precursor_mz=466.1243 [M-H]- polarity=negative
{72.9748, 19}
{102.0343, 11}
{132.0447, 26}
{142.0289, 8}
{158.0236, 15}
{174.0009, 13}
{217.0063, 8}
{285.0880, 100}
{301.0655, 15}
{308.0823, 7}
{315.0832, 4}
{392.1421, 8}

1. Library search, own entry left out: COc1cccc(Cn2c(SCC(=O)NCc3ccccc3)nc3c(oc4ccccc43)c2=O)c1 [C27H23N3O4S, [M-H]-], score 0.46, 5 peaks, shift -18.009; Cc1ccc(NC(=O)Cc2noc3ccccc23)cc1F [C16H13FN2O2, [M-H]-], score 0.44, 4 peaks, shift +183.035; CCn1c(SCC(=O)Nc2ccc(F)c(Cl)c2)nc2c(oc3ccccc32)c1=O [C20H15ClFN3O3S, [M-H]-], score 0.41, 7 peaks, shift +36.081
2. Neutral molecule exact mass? 467.1315
3. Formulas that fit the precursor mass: C24H22FN3O4S (+0.2 ppm), C35H17NO (+1.2 ppm), C15H27FN7O3PS2 (-4.9 ppm); 154 CHNOPSFCl formulas within 5 ppm
4. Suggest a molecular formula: C24H22FN3O4S
5. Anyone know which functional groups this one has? amide, thioether, benzene ring, furan, pyrimidine, aryl fluoride
6. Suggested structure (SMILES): O=C(CSc1nc2c(oc3ccccc32)c(=O)n1CC1CCCO1)NCc1ccc(F)cc1
7. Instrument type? Orbitrap ID-X
8. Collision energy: NCE 20/30/60 merged
